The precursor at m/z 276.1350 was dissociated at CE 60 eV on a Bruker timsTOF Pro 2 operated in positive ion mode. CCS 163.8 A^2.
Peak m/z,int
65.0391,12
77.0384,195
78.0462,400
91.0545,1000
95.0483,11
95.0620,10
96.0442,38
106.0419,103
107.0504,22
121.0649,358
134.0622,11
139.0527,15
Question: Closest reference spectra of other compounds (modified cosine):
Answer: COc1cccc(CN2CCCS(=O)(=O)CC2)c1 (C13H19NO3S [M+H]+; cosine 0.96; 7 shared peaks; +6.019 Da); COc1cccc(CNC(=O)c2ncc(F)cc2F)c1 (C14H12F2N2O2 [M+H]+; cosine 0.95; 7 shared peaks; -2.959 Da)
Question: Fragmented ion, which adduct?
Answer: [M+H]+
Question: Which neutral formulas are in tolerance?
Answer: C11H18FN3O4 (-1.5 ppm), C14H17N3O3 (+2.7 ppm), C10H21F3NO2P (+5.5 ppm), C8H19F2N3O5 (-5.6 ppm); 17 CHNOPSFCl formulas within 10 ppm
Question: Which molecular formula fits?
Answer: C14H17N3O3
Question: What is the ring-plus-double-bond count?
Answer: 8
Question: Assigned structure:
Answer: COc1cccc(CNC(=O)NCc2cc(C)no2)c1
